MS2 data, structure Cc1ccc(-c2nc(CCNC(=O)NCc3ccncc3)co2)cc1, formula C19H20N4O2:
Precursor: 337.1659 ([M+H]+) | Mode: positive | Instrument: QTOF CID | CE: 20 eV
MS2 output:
strong (>30%): 203.119 229.098
medium (5-30%): 109.077 174.092 186.092 337.166
weak (<5%): 135.056
